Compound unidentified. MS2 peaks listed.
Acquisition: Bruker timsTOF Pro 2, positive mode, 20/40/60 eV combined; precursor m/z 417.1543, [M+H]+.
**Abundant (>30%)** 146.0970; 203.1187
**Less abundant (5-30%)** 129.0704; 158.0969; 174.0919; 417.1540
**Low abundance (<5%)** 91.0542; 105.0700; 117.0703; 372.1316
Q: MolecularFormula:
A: C21H19F3N4O2
Q: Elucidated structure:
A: NC(=O)C1(c2ccccc2)CCN(Cc2nc(-c3ccc(C(F)(F)F)cc3)no2)C1
Q: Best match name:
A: 3-phenyl-1-({3-[4-(trifluoromethyl)phenyl]-1,2,4-oxadiazol-5-yl}methyl)pyrrolidine-3-carboxamide
